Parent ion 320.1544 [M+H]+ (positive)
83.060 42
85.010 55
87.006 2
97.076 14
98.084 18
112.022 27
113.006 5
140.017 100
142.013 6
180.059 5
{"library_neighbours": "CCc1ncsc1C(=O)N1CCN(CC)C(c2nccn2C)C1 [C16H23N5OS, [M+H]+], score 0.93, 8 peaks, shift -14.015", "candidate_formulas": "C15H21N5OS (+1.4 ppm), C17H19F2N3O (-7.8 ppm), C11H23F2NO7 (+9.0 ppm); 32 CHNOPSFCl formulas within 10 ppm", "formula": "C15H21N5OS", "rdbe": "8", "smiles": "CCc1ncsc1C(=O)N1CCN(C)C(c2nccn2C)C1", "name": "4-(4-ethyl-1,3-thiazole-5-carbonyl)-1-methyl-2-(1-methyl-1H-imidazol-2-yl)piperazine", "instrument": "Bruker timsTOF Pro 2", "collision_energy": "60 eV", "ccs": "171.4"}
